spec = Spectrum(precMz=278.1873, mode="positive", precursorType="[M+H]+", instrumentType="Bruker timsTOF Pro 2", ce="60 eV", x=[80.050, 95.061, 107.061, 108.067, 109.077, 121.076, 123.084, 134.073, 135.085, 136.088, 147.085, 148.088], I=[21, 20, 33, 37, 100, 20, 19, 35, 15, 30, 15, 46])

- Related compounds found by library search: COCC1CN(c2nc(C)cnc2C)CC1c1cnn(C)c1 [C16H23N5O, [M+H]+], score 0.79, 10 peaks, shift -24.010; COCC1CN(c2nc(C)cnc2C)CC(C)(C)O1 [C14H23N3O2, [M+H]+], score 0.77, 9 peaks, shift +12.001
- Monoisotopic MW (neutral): 277.1790
- Based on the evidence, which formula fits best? C15H23N3O2
- Identify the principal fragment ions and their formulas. 148.088 C8H10N3+, 136.088 C7H10N3+, 134.073 C7H8N3+, 109.077 C6H9N2+, 108.067 C6H8N2+, 107.061 C6H7N2+, 95.061 C5H7N2+, 80.050 C5H6N+
- Which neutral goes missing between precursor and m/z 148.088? C7H14O2
- Structural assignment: Cc1cnc(C)c(N2CC(C)OC3(CCCOC3)C2)n1
- What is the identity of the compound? 4-(3,6-dimethylpyrazin-2-yl)-2-methyl-1,8-dioxa-4-azaspiro[5.5]undecane
